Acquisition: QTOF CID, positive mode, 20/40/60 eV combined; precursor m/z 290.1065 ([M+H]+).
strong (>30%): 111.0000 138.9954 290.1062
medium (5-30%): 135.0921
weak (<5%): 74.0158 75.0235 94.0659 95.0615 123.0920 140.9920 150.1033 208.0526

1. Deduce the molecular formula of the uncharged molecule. C15H16ClN3O
2. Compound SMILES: Cn1cc(C2CCN(C(=O)c3ccc(Cl)cc3)C2)cn1
3. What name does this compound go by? 4-[1-(4-chlorobenzoyl)pyrrolidin-3-yl]-1-methyl-1H-pyrazole
